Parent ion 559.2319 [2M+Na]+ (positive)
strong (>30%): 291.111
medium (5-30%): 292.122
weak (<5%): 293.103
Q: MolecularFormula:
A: C16H16N2O2
Q: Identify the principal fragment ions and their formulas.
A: 291.111 C16H16N2NaO2+
Q: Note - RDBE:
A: 10
Q: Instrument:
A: Bruker timsTOF Pro 2
Q: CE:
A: 20 eV
Q: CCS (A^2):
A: 237.0
